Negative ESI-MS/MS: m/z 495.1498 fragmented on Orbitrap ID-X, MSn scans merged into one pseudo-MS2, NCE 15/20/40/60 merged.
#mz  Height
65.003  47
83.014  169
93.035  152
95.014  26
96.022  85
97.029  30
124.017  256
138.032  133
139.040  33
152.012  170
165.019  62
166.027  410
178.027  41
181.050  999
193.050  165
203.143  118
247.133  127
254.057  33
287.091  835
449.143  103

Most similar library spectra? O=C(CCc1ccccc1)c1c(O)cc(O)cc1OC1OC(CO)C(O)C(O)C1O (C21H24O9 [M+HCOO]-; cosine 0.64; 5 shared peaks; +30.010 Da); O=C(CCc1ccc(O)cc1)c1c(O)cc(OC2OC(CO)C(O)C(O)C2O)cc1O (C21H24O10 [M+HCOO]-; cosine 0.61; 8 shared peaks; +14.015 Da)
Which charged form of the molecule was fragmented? [M+HCOO]-
What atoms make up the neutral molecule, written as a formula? C22H26O10
Assign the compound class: Flavonoid glycosides
Natural-product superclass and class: Shikimates and Phenylpropanoids; Flavonoids; Chalcones
Give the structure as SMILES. COc1ccc(CCC(=O)c2c(O)cc(O)cc2OC2OC(CO)C(O)C(O)C2O)cc1
Library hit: 4-Methoxyphlorizin
Reported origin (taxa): Iryanthera sagotiana
